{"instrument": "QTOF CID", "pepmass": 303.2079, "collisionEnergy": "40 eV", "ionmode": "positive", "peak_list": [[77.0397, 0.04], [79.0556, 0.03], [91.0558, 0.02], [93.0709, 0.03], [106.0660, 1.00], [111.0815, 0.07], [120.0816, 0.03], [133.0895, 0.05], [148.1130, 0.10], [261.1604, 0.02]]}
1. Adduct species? [M+H]+
2. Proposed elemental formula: C18H26N2O2
3. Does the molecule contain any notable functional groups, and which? amide; aniline nitrogen; benzene ring
4. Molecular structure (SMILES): CC(C)Nc1cccc(CNC(=O)C2(C)CC3CCC2O3)c1
5. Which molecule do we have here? 2-methyl-N-({3-[(propan-2-yl)amino]phenyl}methyl)-7-oxabicyclo[2.2.1]heptane-2-carboxamide
